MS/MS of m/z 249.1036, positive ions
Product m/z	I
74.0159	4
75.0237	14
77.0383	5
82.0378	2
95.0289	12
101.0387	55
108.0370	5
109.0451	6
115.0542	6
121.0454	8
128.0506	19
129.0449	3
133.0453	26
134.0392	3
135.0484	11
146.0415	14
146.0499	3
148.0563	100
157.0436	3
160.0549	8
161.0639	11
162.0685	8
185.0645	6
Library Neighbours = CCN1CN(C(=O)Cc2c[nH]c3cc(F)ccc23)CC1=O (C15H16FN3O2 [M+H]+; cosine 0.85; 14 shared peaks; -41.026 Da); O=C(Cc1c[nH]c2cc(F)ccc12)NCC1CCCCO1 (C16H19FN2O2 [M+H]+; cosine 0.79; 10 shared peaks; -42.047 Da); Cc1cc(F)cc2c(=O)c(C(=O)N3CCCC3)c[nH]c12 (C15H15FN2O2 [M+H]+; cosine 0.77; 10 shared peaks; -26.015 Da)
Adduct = [M+H]+
Neutral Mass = 248.0961
Formula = C13H13FN2O2
Fragments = 161.0639 C10H8FN+; 160.0549 C10H7FN+; 148.0563 C9H7FN+; 146.0415 C9H5FN+; 135.0484 C8H6FN+; 121.0454 C8H6F+; 109.0451 C7H6F+; 95.0289 C6H4F+
Rdbe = 8
Groups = amide, aniline nitrogen, benzene ring, furan, aryl fluoride
Smiles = NC(=O)CN(Cc1ccco1)c1cccc(F)c1
Instrument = Bruker timsTOF Pro 2
Collision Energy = 60 eV
Ccs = 151.6
